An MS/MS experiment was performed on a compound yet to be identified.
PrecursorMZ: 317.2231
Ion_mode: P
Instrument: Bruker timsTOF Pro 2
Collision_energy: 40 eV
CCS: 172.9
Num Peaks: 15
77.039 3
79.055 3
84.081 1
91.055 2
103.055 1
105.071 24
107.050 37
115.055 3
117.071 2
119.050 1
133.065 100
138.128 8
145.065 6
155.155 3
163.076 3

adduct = [M+H]+
formula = C19H28N2O2
smiles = OCC1COc2ccccc2C1NC1CCN(CC2CC2)CC1
